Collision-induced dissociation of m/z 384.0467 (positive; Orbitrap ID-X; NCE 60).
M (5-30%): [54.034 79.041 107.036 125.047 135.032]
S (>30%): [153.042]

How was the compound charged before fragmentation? [M+H]+
Q: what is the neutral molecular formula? C15H8F7NO3
Putative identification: Nelonemdaz
Enter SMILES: O=C(O)c1cc(NCc2c(F)c(F)c(C(F)(F)F)c(F)c2F)ccc1O
